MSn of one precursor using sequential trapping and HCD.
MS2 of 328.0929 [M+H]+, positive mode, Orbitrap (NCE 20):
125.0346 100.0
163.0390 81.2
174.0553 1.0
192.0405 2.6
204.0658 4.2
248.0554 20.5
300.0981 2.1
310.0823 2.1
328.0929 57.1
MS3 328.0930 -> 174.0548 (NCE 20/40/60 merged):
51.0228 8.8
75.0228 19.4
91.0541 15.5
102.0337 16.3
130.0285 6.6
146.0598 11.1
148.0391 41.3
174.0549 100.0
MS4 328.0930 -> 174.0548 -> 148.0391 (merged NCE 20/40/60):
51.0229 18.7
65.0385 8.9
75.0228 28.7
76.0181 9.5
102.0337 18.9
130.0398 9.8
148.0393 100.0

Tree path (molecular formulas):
C16H14N3O5+ -(C6H6N2O3)-> C10H8NO2+ -(C2H2)-> C8H6NO2+
1. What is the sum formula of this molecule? C16H13N3O5
2. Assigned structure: Cc1cc(NC(=O)c2cc(-c3ccc4c(c3)OCCO4)on2)no1
